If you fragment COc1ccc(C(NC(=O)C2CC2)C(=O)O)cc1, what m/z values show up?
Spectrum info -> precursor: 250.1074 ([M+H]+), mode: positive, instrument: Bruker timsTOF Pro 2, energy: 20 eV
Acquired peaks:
big peaks [>30%]: [165.0550]
mid-size peaks [5-30%]: [109.0670; 137.0598]
small peaks [<5%]: [77.0392; 204.1024]
Collision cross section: 227.1
